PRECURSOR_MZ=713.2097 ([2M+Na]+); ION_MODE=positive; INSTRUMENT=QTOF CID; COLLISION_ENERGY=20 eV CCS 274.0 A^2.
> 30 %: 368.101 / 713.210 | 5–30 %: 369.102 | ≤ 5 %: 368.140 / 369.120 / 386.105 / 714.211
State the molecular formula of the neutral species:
C15H15F4N3O2
